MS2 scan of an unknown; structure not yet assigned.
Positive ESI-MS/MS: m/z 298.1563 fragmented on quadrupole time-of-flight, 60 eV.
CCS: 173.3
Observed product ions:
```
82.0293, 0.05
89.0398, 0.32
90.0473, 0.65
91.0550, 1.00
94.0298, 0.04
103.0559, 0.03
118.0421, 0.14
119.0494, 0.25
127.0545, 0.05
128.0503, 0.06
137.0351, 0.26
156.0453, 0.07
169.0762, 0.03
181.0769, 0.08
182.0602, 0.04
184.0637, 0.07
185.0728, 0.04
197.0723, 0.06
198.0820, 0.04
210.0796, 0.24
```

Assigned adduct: [M+H]+. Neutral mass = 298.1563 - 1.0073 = 297.1490 Da.
Candidates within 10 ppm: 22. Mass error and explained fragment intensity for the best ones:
C17H19N3O2 +4.4 ppm, 100%
C12H20ClN7 +7.2 ppm, 91%
C10H16FN9O +9.6 ppm, 97%
The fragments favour C17H19N3O2 (+4.4 ppm; RDBE 10).
Explained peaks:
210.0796 C13H10N2O+, loss of C4H10NO
181.0769 C12H9N2+, loss of C5H11NO2
137.0351 C6H5N2O2+, loss of C11H15N
119.0494 C8H7O+, loss of C9H13N3O
91.0550 C7H7+, loss of C10H13N3O2; benzyl/tropylium
90.0473 C7H6+, loss of C10H14N3O2
89.0398 C7H5+, loss of C10H15N3O2
Likely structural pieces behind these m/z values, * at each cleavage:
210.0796 *Cc1cccc(C(=O)Nc2cnccc2*)c1
137.0351 *C(=O)Nc1cnccc1O
119.0494 *Cc1cccc(C(*)=O)c1
91.0550 *Cc1cccc(*)c1
Annotation: O=C(Nc1cnccc1O)c1cccc(CN2CCCC2)c1, C17H19N3O2
